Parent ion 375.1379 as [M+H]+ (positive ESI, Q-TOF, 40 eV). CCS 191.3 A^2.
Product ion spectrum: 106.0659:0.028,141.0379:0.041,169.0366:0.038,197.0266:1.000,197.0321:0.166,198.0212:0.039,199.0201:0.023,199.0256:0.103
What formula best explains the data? C19H22N2O4S. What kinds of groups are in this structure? amide, benzene ring. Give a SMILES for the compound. Cc1ccc(C(=O)NC(C(=O)N(C)C)c2ccccc2)cc1S(C)(=O)=O.
